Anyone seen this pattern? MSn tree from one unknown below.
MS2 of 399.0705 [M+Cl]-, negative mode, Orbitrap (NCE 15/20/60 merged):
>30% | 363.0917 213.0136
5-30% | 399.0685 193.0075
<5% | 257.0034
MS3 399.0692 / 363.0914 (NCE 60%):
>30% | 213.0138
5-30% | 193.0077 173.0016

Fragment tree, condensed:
C16H14ClF6N2O-, minus ClH gives C16H13F6N2O-
Provide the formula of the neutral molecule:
C16H14F6N2O
Q: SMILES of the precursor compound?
O=C(NCCCn1cccc1)c1cc(C(F)(F)F)cc(C(F)(F)F)c1
